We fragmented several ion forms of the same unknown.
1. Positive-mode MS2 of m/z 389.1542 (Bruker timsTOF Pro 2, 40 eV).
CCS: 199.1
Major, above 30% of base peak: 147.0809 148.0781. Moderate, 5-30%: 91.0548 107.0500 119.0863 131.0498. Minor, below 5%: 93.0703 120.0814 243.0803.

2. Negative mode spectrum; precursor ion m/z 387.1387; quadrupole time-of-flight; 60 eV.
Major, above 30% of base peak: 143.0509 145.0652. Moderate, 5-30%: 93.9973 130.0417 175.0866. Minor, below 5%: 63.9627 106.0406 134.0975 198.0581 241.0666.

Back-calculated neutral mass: 388.1469 from 389.1542 as [M+H]+; 388.1460 from 387.1387 as [M-H]-.
FORMULA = C20H24N2O4S
FRAGMENTS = from the [M-H]- precursor, 198.0581 C9H12NO2S-, 145.0652 C10H9O-, 143.0509 C10H7O-, 130.0417 C9H6O-, 93.9973 CH4NO2S-
SMILES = O=C(NC1CCCc2c(O)cccc21)c1cc(C)c(C)c(S(=O)(=O)NC)c1
